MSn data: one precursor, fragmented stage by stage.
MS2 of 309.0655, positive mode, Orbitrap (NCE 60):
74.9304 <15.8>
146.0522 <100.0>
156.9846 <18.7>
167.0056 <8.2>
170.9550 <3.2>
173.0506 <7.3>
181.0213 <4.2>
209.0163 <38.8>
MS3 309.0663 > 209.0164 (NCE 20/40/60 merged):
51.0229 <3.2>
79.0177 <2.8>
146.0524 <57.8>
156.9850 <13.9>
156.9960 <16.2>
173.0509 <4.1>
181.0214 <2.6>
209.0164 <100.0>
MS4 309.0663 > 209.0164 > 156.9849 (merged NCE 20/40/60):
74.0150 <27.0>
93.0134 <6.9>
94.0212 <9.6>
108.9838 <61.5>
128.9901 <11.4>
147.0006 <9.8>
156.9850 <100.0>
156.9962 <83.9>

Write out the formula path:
C12H11ClFN6O+ -(CH4N6)-> C11H7ClFO+
Adduct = [M+H]+
Formula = C12H10ClFN6O
Smiles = Nc1nnnn1NCc1ccc(-c2ccc(F)c(Cl)c2)o1
